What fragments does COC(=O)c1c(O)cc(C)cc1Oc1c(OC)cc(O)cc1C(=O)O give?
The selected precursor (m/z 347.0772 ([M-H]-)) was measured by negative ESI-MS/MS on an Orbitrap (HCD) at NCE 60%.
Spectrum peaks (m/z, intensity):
<pre>
(41.003,5)
(44.998,12)
(65.039,7)
(68.998,6)
(81.034,30)
(94.006,11)
(95.014,4)
(99.008,25)
(105.034,100)
(109.029,7)
(122.001,2)
(123.009,3)
(137.024,13)
(149.024,73)
(184.053,5)
(187.040,3)
(200.048,3)
(212.047,7)
(228.042,23)
(256.037,6)
</pre>
